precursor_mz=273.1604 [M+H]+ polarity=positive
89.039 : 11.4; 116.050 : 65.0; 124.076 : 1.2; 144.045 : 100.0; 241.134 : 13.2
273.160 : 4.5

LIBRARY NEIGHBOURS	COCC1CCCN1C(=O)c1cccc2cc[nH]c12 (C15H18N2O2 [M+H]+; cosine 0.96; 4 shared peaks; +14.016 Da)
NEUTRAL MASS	272.1525
FORMULA	C16H20N2O2
NEUTRAL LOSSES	CH4O (methanol) to 241.134
RDBE	8
SMILES	COC1(C)CCCN(C(=O)c2ccc3[nH]ccc3c2)C1
INSTRUMENT	Bruker timsTOF Pro 2
COLLISION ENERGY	20/40/60 eV combined
CCS	163.5
